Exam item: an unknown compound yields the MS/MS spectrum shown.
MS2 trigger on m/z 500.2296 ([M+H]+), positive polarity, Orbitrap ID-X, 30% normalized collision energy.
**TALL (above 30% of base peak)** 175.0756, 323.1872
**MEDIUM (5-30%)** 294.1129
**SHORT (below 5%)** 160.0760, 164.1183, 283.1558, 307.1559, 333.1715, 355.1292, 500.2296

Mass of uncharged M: 499.2220. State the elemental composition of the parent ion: C28H30N5O4+. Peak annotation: 333.1715 C20H21N4O+; 323.1872 C19H23N4O+; 307.1559 C18H19N4O+; 294.1129 C18H16NO3+; 283.1558 C16H19N4O+; 175.0756 C11H11O2+; 164.1183 C9H14N3+; 160.0760 C10H10NO+. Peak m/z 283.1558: C16H19N4O+. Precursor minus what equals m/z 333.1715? C8H9NO3. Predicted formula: C28H29N5O4. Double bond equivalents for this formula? 17. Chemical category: Piperazines. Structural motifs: amide; methoxy; aniline nitrogen; urea; benzene ring; pyridine; piperazine. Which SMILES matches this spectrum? c1(OC)cccc2c1OC1(C)CC2NC(=O)N1c1cccc(C(=O)N2CCN(c3ccccn3)CC2)c1.
